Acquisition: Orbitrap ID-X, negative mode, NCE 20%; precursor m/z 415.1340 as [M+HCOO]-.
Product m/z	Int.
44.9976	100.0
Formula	C20H22N2O3S
Smiles	Cc1ccc(N2C(=O)N(c3cccc(C)c3C)C3CS(=O)(=O)CC32)cc1
